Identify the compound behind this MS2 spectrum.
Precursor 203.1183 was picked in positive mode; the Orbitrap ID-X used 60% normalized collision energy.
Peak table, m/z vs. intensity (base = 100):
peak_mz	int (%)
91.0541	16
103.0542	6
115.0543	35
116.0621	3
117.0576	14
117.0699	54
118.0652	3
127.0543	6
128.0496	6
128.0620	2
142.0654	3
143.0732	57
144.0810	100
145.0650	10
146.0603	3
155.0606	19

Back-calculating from [M+H]+, 203.1183 - 1.0073 yields a neutral mass of 202.1110 Da.
Within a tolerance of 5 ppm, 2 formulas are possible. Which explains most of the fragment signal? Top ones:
C12H14N2O +2.0 ppm, 94%
C9H15FN2O2 -3.6 ppm, 0%
Unlike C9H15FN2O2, C12H14N2O can explain m/z 144.0810, namely as C10H10N+.
C12H14N2O accounts for the largest share of fragment intensity and is selected (+2.0 ppm, RDBE 7).
MS2 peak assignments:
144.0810 C10H10N+, loss of C2H5NO
143.0732 C10H9N+, loss of C2H6NO
127.0543 C10H7+, loss of C2H8N2O
117.0576 C8H7N+, loss of C4H8NO
115.0543 C9H7+, loss of C3H8N2O
Bond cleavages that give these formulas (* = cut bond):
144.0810 *CCc1c[nH]c2ccccc12
143.0732 *CCc1c[nH]c2ccccc12
117.0576 *c1c[nH]c2ccccc12
Here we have N-Acetyltryptamine, C12H14N2O, whose SMILES is CC(=O)NCCc1c[nH]c2ccccc12.
